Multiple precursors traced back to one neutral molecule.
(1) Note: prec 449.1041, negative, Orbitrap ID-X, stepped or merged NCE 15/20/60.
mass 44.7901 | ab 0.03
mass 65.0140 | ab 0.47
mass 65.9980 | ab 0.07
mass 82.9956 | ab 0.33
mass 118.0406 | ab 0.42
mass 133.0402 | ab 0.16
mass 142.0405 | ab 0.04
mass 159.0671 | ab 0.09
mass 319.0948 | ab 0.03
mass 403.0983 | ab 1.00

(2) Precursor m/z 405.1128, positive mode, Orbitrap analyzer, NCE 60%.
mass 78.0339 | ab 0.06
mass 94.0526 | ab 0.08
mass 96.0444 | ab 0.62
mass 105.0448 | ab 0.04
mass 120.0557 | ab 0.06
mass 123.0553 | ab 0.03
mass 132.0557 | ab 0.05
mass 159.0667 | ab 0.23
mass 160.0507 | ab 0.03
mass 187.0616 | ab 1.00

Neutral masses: 404.1059 from 449.1041 as [M+HCOO]-; 404.1055 from 405.1128 as [M+H]+.
Predicted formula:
C20H16N6O2S
Fragment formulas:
from the [M+H]+ precursor, 187.0616 C9H7N4O+; 159.0667 C8H7N4+; 105.0448 C6H5N2+; 78.0339 C5H4N+
Annotation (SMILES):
Nc1c(C(=O)Nc2cccc(NC(=O)c3cccs3)c2)cnn1-c1ccccn1
